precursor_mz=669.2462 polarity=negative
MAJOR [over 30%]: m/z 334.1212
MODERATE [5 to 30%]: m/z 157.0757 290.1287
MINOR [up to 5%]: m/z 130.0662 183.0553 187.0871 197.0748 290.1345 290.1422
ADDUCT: [2M-H]-
NEUTRAL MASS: 335.1270
FORMULA: C19H17N3O3
SMILES: O=C(Cc1cnn(-c2ccccc2)c1)NCc1ccc(C(=O)O)cc1
INSTRUMENT: Bruker timsTOF Pro 2
COLLISION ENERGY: 40 eV
CCS: 246.5
